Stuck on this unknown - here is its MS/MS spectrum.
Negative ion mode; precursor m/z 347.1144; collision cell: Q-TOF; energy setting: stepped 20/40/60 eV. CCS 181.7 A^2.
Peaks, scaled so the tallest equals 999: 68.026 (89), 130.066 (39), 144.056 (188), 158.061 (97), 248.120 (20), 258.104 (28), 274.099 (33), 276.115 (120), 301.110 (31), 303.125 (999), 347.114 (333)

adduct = [M-H]-
formula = C19H16N4O3
groups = carboxylic acid; amide; benzene ring
smiles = O=C(O)C1Cc2ccccc2CN1C(=O)c1cccc(-n2cncn2)c1
name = 2-[3-(1H-1,2,4-triazol-1-yl)benzoyl]-1,2,3,4-tetrahydroisoquinoline-3-carboxylic acid
